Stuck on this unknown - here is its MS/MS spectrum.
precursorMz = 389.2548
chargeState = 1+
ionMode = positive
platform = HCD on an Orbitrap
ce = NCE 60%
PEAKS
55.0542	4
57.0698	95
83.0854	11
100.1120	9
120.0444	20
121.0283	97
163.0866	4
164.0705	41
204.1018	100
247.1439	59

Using [M+H]+, the arithmetic 389.2548 - 1.0073 gives 388.2475 Da for M.
Considering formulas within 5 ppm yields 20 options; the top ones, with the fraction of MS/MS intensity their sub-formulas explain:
C21H32N4O3 +0.2 ppm, 100%
C14H32N10OS -1.6 ppm, 100%
C16H33ClN8O +2.4 ppm, 95%
C15H33N8O2P +2.9 ppm, 64%
C14H29FN10O2 +4.2 ppm, 64%
Rather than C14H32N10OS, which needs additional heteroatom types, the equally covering C21H32N4O3 is selected (+0.2 ppm, RDBE 8).
Annotated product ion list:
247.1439 C14H19N2O2+, loss of C7H14N2O
204.1018 C12H14NO2+, loss of C9H19N3O
120.0444 C7H6NO+, loss of C14H27N3O2
100.1120 C6H14N+, loss of C15H19N3O3
83.0854 C6H11+, loss of C15H22N4O3
57.0698 C4H9+, loss of C17H24N4O3; butyl cation
55.0542 C4H7+, loss of C17H26N4O3
Spectrum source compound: CC(C)(C)C(=O)Nc1ccc(C(=O)NCCNC(=O)NC2CCCCC2)cc1, C21H32N4O3.
